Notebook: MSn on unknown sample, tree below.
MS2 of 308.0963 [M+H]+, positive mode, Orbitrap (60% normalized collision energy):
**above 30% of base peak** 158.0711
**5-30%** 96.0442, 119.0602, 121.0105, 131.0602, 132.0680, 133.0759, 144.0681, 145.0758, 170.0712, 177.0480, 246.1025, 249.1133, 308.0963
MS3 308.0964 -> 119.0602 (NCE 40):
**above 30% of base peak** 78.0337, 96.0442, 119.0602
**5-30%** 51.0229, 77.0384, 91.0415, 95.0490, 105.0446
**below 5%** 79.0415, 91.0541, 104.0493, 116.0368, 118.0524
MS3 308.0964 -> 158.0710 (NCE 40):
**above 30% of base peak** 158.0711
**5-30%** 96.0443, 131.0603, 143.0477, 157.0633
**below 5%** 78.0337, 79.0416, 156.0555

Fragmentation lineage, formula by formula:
C16H14N5S+ -(C9H7N3S)-> C7H7N2+
Formula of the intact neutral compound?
C16H13N5S
Which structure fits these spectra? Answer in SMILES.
Cc1nc2ccccn2c1-c1n[nH]c(=S)n1-c1ccccc1
